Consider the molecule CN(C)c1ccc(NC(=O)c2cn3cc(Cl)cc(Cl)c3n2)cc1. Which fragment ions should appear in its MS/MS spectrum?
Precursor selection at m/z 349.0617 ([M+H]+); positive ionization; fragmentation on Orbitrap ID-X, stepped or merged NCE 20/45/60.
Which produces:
349.0614	999
334.0381	651
186.9824	322
121.0758	204
148.0630	172
123.0676	120
185.9746	113
292.0407	73
333.0304	46
200.9618	32
291.0320	30
136.0991	22
